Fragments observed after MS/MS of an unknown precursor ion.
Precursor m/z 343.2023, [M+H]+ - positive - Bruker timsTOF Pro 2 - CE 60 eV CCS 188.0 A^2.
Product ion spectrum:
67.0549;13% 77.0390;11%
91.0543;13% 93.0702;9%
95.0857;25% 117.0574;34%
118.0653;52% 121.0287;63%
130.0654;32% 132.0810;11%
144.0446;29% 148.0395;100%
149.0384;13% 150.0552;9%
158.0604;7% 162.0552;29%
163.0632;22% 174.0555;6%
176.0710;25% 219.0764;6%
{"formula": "C20H26N2O3", "groups": "carboxylic acid; amide; aniline nitrogen; benzene ring; piperidine", "smiles": "c1ccc(NC2CCN(C(=O)C(C3CC3)C3CC3)CC2)cc1C(=O)O"}
